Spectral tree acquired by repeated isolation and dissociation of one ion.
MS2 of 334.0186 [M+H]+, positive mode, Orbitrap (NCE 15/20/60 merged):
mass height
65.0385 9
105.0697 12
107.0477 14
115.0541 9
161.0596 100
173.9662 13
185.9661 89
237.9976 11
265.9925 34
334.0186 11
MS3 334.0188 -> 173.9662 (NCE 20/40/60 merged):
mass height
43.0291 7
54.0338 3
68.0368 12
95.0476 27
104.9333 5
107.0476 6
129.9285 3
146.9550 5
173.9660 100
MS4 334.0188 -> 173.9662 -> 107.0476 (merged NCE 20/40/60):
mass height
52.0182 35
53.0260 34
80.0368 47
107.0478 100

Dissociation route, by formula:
C14H13BrN3O2+ -(C10H8O2)-> C4H5BrN3+
formula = C14H12BrN3O2
smiles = Brc1cnc(NCC(c2ccco2)c2ccco2)nc1
